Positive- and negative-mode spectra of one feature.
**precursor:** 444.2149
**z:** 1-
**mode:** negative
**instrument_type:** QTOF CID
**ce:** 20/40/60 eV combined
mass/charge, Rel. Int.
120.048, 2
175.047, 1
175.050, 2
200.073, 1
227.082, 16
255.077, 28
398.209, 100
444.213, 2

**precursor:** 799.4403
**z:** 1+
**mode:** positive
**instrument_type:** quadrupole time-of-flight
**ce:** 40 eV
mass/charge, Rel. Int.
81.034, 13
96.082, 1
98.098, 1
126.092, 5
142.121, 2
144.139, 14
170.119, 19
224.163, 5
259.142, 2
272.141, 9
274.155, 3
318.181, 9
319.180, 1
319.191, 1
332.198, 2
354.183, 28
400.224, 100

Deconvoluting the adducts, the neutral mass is 399.2167 from 444.2149 as [M+HCOO]-; 399.2165 from 799.4403 as [2M+H]+.
What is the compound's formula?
C22H29N3O4
Fragment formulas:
from the [M+HCOO]- precursor, 398.209 C22H28N3O4-, 255.077 C14H11N2O3-, 227.082 C13H11N2O2-
So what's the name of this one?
3-(ethoxymethyl)-N-[(3-{[(furan-2-yl)methyl]carbamoyl}phenyl)methyl]piperidine-1-carboxamide
In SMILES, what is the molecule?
CCOCC1CCCN(C(=O)NCc2cccc(C(=O)NCc3ccco3)c2)C1
